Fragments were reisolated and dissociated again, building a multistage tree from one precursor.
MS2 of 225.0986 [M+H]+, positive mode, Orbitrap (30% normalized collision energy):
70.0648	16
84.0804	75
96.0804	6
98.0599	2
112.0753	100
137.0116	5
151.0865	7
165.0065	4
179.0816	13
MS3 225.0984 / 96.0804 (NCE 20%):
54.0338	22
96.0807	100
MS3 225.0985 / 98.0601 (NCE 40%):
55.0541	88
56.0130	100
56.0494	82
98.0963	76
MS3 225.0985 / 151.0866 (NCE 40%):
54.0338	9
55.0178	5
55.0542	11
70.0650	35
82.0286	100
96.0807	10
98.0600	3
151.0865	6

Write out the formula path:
C9H13N4O3+, minus C3H3N3O3 gives C6H10N+
C9H13N4O3+, minus C4H5N3O2 gives C5H8NO+
Question: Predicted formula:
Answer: C9H12N4O3
Question: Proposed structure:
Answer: O=C(O)c1cn(CC(=O)N2CCCC2)nn1
